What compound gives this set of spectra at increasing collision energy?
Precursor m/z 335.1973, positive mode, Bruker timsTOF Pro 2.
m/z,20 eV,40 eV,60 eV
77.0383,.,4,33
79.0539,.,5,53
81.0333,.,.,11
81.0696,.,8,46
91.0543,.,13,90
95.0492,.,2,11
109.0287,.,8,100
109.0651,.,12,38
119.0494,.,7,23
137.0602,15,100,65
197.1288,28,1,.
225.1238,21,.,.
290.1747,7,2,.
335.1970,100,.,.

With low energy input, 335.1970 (C18H27N2O4+) is the prominent product ion; with high energy input, 109.0287 (C6H5O2+) is.
Precursor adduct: [M+H]+
Composition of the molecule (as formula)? C18H26N2O4
Proposed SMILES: CC(C)c1ccoc1C(=O)N1CCC(C2CCC(C(N)=O)O2)CC1
Which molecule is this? (2R,5S)-5-{1-[3-(propan-2-yl)furan-2-carbonyl]piperidin-4-yl}oxolane-2-carboxamide
